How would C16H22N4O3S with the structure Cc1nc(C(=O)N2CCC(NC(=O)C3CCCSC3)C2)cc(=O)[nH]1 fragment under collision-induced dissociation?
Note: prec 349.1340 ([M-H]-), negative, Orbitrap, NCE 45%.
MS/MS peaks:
{"mz_array": [204.078,109.040,349.135,315.147,101.043,221.104,144.049,41.998,303.146,68.014,98.061],
 "intensity_array": [100,56,38,37,34,29,14,9,8,7,5],
 "ion": ["C10H10N3O2-","C5H5N2O-","C16H21N4O3S-","C16H19N4O3-","C5H9S-","C10H13N4O2-","C6H10NOS-","CNO-","C15H19N4O3-","C3H2NO-","C5H8NO-"]}
